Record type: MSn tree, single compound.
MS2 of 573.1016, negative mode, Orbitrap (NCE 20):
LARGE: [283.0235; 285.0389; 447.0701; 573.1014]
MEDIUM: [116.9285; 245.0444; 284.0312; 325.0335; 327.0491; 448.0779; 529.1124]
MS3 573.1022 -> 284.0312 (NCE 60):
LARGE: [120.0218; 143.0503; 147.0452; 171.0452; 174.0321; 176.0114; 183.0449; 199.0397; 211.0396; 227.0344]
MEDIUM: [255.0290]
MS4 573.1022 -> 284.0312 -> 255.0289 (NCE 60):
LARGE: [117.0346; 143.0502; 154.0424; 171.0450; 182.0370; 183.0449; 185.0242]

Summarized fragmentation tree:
C30H21O12- -(C15H13O6)-> C15H8O6- -(CHO)-> C14H7O5-
Which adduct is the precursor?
[M-H]-
Elemental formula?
C30H22O12
Can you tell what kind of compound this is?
2-arylbenzofuran flavonoids
Resolved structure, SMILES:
C12(C(=O)Oc3cc(O)c4c(c31)OC(c1ccc(O)c(O)c1)C(O)C4)c1c(O)cc(O)cc1OC2c1ccc(O)c(O)c1
Most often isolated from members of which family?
Pinaceae
